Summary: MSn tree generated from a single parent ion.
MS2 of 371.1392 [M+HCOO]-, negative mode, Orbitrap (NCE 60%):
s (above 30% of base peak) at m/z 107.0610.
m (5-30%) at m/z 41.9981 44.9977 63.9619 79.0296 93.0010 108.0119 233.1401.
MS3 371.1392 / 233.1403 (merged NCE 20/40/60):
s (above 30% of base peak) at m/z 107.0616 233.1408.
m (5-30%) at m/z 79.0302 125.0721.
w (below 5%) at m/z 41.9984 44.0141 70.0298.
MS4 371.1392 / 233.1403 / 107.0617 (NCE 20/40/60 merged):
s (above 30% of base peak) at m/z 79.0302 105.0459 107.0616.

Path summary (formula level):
C15H23N4O5S-, minus C3H6O4S gives C12H17N4O-, minus C6H10N2O gives C6H7N2-
Top-ranked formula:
C14H22N4O3S
Annotation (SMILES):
CCc1ncncc1C(=O)NC1CCN(S(=O)(=O)CC)CC1
